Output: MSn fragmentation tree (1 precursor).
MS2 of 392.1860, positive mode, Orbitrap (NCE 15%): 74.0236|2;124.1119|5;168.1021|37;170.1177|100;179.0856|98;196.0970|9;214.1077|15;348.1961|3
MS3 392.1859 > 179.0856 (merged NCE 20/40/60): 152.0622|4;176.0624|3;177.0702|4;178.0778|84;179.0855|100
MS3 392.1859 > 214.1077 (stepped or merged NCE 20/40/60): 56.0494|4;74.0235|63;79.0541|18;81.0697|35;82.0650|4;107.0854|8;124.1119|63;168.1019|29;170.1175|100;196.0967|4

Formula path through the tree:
C24H26NO4+ -(C10H15NO4)-> C14H11+
C24H26NO4+ -(C14H10)-> C10H16NO4+
Adduct: [M+H]+. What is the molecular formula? C24H25NO4. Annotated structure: O=C(O)C1CC2CCCCC2N1C(=O)OCC1c2ccccc2-c2ccccc21.
